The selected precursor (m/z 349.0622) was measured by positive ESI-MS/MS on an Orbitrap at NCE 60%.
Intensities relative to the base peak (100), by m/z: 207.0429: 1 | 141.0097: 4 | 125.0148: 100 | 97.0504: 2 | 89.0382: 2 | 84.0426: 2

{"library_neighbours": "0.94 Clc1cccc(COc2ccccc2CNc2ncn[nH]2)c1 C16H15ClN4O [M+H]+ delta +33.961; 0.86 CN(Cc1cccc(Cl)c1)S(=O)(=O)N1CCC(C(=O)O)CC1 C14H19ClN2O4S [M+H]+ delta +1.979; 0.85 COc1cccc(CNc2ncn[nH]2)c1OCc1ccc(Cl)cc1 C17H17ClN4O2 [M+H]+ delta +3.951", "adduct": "[M+H]+", "formula": "C16H14Cl2N4O", "fragments": "141.0097 C7H6ClO+, 125.0148 C7H6Cl+", "groups": "benzene ring, aryl chloride", "smiles": "Clc1ccc(OCc2ccccc2Cl)c(CNc2ncn[nH]2)c1", "name": "N-{5-chloro-2-[(2-chlorobenzyl)oxy]benzyl}-1H-1,2,4-triazol-3-amine"}
